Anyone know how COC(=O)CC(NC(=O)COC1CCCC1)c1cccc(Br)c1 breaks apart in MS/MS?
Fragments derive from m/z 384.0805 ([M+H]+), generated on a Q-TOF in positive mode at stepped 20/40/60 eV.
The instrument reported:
mid-size peaks (5–30 %): 91.0546 92.0621 102.0466 180.9657 240.9871 241.9822 283.9936 316.0188 | big peaks (> 30 %): 76.0395 183.9768 198.9758 208.9611
